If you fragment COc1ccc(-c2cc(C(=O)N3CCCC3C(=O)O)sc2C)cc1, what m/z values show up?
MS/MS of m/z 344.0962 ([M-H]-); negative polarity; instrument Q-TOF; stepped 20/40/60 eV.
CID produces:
154.0334, 26 (C7H8NOS-) | 187.0226, 55 (C11H7OS-) | 188.0301, 74 (C11H8OS-) | 203.0539, 74 (C12H11OS-) | 284.0754, 8 (C16H14NO2S-) | 285.0837, 28 (C16H15NO2S-) | 300.1069, 100 (C17H18NO2S-) | 344.0967, 62 (C18H18NO4S-)
CCS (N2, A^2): 188.9
